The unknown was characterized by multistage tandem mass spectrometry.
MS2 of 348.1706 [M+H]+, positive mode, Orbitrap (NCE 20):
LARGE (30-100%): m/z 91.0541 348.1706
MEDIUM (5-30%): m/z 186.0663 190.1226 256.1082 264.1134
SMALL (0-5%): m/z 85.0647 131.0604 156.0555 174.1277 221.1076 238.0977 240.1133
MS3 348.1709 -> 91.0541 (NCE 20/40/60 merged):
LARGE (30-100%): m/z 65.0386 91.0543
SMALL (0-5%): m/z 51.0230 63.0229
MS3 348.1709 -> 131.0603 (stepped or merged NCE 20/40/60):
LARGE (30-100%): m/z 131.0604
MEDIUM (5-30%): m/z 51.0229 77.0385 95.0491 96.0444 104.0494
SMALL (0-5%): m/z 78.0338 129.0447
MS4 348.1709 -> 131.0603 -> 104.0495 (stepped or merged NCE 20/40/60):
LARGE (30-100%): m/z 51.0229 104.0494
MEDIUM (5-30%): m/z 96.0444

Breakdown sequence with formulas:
C21H22N3O2+ -(C14H15N3O2)-> C7H7+
C21H22N3O2+ -(C13H15NO2)-> C8H7N2+ -(CHN)-> C7H6N+
{"formula": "C21H21N3O2", "smiles": "O=C(c1nccc2cccnc12)N(Cc1ccccc1)CC1CCCO1"}
